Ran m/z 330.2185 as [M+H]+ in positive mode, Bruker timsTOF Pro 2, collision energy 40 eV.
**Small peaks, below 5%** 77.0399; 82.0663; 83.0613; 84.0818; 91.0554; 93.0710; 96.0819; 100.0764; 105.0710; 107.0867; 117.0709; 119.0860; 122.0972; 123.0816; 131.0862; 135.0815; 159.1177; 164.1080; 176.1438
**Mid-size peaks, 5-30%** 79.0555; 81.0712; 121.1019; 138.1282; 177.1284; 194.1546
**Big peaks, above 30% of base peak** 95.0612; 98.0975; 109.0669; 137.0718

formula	C19H27N3O2
smiles	c1nn(C)cc1CCC(=O)N1CCCCCC1c1ccc(CC)o1
name	1-[2-(5-ethylfuran-2-yl)azepan-1-yl]-3-(1-methyl-1H-pyrazol-4-yl)propan-1-one
